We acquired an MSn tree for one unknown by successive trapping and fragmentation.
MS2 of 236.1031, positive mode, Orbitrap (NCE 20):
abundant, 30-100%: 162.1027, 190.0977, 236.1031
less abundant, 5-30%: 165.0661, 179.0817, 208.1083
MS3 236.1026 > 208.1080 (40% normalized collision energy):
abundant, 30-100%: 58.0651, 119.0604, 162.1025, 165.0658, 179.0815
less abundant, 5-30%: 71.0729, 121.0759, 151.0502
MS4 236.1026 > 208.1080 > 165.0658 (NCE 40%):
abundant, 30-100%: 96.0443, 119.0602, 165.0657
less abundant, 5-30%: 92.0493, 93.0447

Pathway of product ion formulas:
C11H14N3O3+ -(CO)-> C10H14N3O2+ -(C2H5N)-> C8H9N2O2+
{"adduct": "[M+H]+", "formula": "C11H13N3O3", "smiles": "c1ccc(N2CCN(C)C(=O)C2)nc1C(=O)O"}
